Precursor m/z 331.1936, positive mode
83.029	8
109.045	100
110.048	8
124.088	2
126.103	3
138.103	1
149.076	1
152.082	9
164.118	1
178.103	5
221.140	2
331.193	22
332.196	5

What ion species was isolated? [M+H]+. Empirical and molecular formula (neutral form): C18H23FN4O. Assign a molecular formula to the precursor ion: C18H24FN4O+. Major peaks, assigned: 178.103 C11H13FN+; 152.082 C7H10N3O+; 126.103 C6H12N3+; 109.045 C7H6F+. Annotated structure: Cc1nn(C)c(C)c1NC(=O)CN(Cc1ccc(F)cc1)C1CC1. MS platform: Bruker timsTOF Pro 2. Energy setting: 20/40/60 eV combined. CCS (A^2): 178.1.
